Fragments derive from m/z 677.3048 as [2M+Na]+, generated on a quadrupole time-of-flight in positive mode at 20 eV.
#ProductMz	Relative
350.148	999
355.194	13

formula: C18H21N3O3
fragments: 350.148 C18H21N3NaO3+
